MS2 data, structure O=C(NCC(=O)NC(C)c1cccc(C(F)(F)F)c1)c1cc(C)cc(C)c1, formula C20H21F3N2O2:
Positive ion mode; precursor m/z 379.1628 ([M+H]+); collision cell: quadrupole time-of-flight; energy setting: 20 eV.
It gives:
	133.065|84
	162.092|17
	173.058|9 = C9H8F3+
	190.087|100 = C11H12NO2+
